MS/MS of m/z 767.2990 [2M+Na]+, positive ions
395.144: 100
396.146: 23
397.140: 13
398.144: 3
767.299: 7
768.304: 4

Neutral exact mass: 372.1541. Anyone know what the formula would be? C17H28N2O3S2. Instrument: Bruker timsTOF Pro 2. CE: 20 eV. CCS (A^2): 283.0.
